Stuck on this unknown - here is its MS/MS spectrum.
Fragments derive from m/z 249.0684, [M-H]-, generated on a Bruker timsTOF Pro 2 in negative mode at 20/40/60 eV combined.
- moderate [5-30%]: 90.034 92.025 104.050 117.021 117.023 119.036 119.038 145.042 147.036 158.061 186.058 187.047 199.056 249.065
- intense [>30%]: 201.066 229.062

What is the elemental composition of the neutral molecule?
C12H11FN2O3
Canonical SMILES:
O=C1COc2ccc(C(=O)NC3CC3F)cc2N1
